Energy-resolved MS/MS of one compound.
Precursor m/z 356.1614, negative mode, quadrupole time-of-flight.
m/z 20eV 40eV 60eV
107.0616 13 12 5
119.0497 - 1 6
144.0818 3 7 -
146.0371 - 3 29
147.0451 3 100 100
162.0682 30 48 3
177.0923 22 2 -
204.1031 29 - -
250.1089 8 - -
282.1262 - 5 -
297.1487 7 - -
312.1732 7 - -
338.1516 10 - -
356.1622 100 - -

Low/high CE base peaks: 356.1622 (C19H22N3O4-) / 147.0451 (C9H7O2-).
1. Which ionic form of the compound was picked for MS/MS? [M-H]-
2. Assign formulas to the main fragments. 204.1031 C12H14NO2-; 177.0923 C11H13O2-; 162.0682 C8H8N3O-; 147.0451 C9H7O2-; 107.0616 C6H7N2-
3. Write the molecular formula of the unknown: C19H23N3O4
4. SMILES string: COc1cc2c(cc1OC)C(CC(=O)O)N(Cc1nccnc1C)CC2
